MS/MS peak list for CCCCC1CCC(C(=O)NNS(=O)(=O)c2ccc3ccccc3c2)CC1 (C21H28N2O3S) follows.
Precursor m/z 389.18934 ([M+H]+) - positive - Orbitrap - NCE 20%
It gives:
BEGIN PEAKS
- MZ = 83.08520 abundance = 999 label = C6H11+
- MZ = 139.14787 abundance = 464 label = C10H19+
- MZ = 97.10081 abundance = 257 label = C7H13+
- MZ = 57.06967 abundance = 221 label = C4H9+
- MZ = 81.06953 abundance = 155 label = C6H9+
- MZ = 69.06961 abundance = 48 label = C5H9+
END PEAKS
